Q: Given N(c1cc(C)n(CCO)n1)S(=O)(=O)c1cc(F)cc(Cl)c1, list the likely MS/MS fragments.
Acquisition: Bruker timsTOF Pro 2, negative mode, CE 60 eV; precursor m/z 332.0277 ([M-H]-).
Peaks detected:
{"data": [[77.9657, 25, "NO2S-"], [88.0186, 31, "C6H2N-"], [95.0487, 33], [108.0566, 21, "C5H6N3-"], [128.9912, 100, "C6H3ClF-"], [144.0023, 75], [144.9866, 28], [168.9970, 12], [192.9535, 35, "C6H3ClFO2S-"], [195.0131, 12], [206.9999, 12], [207.9668, 23]]}
CCS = 171.6
